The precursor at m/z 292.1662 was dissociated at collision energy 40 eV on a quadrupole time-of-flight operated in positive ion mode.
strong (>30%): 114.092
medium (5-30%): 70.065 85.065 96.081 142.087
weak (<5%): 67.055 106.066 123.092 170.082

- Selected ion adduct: [M+H]+
- Which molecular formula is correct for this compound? C15H21N3O3
- Can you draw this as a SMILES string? O=C(CN1CCCCC(O)C1=O)NCCc1cccnc1
